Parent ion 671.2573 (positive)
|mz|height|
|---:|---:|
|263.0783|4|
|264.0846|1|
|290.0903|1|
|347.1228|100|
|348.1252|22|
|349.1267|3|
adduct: [2M+Na]+
formula: C16H16N6O2
fragments: 347.1228 C16H16N6NaO2+
smiles: O(c1ccccc1)c1ccnc(C(=O)NC(C)c2nnnn2C)c1
instrument: Bruker timsTOF Pro 2
collision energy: 20/40/60 eV combined
ccs: 259.4
